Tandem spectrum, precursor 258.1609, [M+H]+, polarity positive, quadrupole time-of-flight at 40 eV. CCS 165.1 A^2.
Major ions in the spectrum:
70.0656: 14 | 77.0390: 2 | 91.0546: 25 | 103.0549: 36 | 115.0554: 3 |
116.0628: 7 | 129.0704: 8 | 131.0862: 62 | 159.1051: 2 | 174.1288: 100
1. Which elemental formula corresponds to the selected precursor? C15H20N3O+
2. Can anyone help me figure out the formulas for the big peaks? 174.1288 C12H16N+, 131.0862 C10H11+, 129.0704 C10H9+, 116.0628 C9H8+, 103.0549 C8H7+, 91.0546 C7H7+, 70.0656 C4H8N+
3. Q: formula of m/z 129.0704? C10H9+
4. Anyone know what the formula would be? C15H19N3O
5. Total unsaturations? 8
6. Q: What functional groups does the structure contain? tertiary amine; benzene ring; piperidine
7. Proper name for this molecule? 1-[(5-methyl-1,3,4-oxadiazol-2-yl)methyl]-4-phenylpiperidine
8. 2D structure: C1CN(Cc2nnc(C)o2)CCC1c1ccccc1
